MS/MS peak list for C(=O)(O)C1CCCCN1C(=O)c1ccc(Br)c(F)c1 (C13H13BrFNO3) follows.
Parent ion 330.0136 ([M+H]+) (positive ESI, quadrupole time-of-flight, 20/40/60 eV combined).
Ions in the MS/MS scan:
84.0810 : 40 C5H10N+
94.0218 : 21 C6H3F+
172.9402 : 54 C6H3BrF+
200.9354 : 100 C7H3BrFO+
284.0091 : 31 C12H12BrFNO+
312.0082 : 2
330.0133 : 7 C13H14BrFNO3+
